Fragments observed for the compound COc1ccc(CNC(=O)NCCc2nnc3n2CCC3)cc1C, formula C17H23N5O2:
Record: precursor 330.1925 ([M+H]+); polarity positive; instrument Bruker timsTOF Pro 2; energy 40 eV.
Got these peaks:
{179.093, 100} "C8H11N4O+"|{136.087, 30} "C7H10N3+"|{135.081, 27} "C9H11O+"|{124.087, 11} "C6H10N3+"|{153.114, 9} "C7H13N4+"|{123.080, 6} "C8H11O+"|{108.056, 2} "C5H6N3+"
Ion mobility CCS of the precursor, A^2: 183.8
